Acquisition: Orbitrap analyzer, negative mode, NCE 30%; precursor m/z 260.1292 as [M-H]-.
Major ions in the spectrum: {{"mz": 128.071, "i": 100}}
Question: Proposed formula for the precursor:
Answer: C15H18NO3-
Question: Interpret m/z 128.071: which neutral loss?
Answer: C9H8O
Question: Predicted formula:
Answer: C15H19NO3
Question: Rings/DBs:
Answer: 7
Question: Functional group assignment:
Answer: carboxylic acid, amide, benzene ring
Question: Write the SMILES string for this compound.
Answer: Cc1cccc(CC(=O)NC2(C(=O)O)CCCC2)c1
